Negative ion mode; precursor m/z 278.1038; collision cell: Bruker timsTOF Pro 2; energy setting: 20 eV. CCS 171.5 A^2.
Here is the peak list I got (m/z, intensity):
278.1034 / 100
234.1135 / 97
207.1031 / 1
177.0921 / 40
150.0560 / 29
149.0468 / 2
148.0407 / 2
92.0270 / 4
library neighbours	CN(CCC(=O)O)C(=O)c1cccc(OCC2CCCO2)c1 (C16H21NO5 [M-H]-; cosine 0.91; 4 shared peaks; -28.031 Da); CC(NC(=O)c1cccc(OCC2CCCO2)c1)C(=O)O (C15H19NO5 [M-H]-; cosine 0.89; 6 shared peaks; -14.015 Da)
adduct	[M-H]-
formula	C14H17NO5
fragments	234.1135 C13H16NO3-; 177.0921 C11H13O2-; 150.0560 C8H8NO2-
neutral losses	CO2 (carbon dioxide) to 234.1135
smiles	O=C(O)CNC(=O)c1cccc(OCC2CCCO2)c1
